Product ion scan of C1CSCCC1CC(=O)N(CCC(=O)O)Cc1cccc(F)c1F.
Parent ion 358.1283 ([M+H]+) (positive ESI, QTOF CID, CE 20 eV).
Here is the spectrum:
- 358.1269 3 = C17H22F2NO3S+
- 340.1181 7 = C17H20F2NO2S+
- 216.0834 48 = C10H12F2NO2+
- 156.0626 8 = C8H8F2N+
- 145.0489 6
- 143.0528 100 = C7H11OS+
- 115.0581 8 = C6H11S+
- 99.0264 10 = C5H7S+
CCS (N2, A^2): 181.4
